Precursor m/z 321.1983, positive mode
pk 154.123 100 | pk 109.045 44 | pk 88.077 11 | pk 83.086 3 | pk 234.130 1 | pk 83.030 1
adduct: [M+H]+
formula: C18H25FN2O2
diagnostic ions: 109.045 = fluorobenzyl
smiles: O=C(CC1(N2CCOCC2)CCCC1)NCc1ccc(F)cc1
instrument: Bruker timsTOF Pro 2
collision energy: 40 eV
ccs: 178.3
